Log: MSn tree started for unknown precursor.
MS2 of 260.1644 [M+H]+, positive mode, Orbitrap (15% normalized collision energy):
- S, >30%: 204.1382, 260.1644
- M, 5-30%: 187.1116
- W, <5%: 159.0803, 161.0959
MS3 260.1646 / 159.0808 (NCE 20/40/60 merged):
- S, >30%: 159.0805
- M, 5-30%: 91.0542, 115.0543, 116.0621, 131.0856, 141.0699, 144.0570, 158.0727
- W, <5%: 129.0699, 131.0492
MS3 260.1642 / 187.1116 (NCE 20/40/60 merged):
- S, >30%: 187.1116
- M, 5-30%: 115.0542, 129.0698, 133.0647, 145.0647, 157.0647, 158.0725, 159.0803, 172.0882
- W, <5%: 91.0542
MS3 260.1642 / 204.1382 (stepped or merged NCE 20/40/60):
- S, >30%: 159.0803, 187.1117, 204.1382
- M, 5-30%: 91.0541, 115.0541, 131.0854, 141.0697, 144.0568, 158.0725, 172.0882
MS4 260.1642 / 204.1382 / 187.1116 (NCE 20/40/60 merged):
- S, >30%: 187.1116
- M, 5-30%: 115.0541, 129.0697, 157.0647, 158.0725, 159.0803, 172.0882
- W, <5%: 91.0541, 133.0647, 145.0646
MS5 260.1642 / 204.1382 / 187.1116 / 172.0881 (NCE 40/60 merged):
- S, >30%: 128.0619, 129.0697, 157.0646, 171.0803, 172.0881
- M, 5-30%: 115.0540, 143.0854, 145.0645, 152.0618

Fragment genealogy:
C16H22NO2+, minus C5H11NO gives C11H11O+
C16H22NO2+, minus C3H7NO gives C13H15O+
C16H22NO2+, minus C3H4O gives C13H18NO+, minus H3N gives C13H15O+, minus CH3 gives C12H12O+
Q: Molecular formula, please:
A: C16H21NO2
Q: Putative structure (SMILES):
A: CCC(=O)NCCC1CCc2ccc3c(c21)CCO3
Q: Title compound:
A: Ramelteon
